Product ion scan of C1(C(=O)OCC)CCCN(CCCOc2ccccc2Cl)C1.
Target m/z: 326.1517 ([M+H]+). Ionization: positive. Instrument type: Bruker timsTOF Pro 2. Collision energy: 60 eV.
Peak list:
strong (>30%): 99.0447 [C5H7O2+] 142.0870 [C7H12NO2+] 170.1184 [C9H16NO2+]
medium (5-30%): 77.0389 [C6H5+] 82.0654 [C5H8N+] 84.0811 [C5H10N+] 96.0814 [C6H10N+] 98.0972 [C6H12N+] 110.0608 [C6H8NO+] 111.0005 [C6H4Cl+] 113.0156 [C6H6Cl+] 124.0761 [C7H10NO+] 124.1129 [C8H14N+] 127.0759 [C7H11O2+] 128.0721 [C6H10NO2+] 141.0108 [C7H6ClO+]
